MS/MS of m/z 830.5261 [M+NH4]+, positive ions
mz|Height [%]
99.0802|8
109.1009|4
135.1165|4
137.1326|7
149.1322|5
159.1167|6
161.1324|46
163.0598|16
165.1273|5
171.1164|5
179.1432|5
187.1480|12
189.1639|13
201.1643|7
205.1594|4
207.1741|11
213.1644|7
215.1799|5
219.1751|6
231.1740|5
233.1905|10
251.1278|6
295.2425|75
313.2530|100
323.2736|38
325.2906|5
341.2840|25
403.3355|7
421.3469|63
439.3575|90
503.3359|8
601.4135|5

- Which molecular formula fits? C43H72O14
- RDBE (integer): 8
- Where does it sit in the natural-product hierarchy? Terpenoids / Triterpenoids
- Which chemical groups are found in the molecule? alcohol; methoxy; glycoside; steroid-type tetracycle
- Any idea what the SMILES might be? COC1C=C2C(CCC(OC3OC(CO)C(O)C(O)C3O)C2(C)C)C2(C)CCC3(C)C(C(C)C(O)C(C=C(C)C)OC4OC(CO)C(O)C(O)C4O)CCC3(C)C12
- Compound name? Karaviloside V
- Natural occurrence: Momordica charantia
- Instrument: Orbitrap ID-X
- Collision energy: NCE 20%
